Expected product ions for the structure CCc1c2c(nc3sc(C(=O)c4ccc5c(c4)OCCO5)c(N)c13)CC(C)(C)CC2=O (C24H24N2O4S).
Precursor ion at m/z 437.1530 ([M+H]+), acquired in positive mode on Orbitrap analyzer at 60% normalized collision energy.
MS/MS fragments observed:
79.0209 4
163.0387 100 C9H7O3+
163.0748 5
189.0481 5 C10H9N2S+
217.0431 19 C11H9N2OS+
245.0379 21 C12H9N2O2S+
246.0947 4
255.0951 8 C15H15N2S+
258.0826 5 C14H14N2OS+
273.1058 19 C15H17N2OS+
283.0905 3 C16H15N2OS+
301.1010 38
307.0542 2 C17H11N2O2S+
325.0646 2 C17H13N2O3S+
353.0947 3 C19H17N2O3S+
353.1333 3 C20H21N2O2S+
363.1167 5 C21H19N2O2S+
381.1280 12 C21H21N2O3S+
421.1232 4 C23H21N2O4S+
437.1542 12 C24H25N2O4S+
